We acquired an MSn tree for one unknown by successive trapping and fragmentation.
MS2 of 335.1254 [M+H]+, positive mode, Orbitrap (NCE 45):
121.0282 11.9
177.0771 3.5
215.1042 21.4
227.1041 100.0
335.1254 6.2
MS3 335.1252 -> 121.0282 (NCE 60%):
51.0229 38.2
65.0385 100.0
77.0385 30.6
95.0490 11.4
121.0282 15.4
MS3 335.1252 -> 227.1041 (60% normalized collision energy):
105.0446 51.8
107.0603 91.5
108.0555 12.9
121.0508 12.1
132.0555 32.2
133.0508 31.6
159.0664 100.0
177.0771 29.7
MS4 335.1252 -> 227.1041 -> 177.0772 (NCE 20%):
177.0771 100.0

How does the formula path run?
C17H15N6O2+ -(C10H10N6)-> C7H5O2+
C17H15N6O2+ -(C6H4O2)-> C11H11N6+
- Which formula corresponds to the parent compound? C17H14N6O2
- Predicted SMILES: n1ccc(-c2ccnc3nc(C4COc5ccccc5O4)nn23)n1C
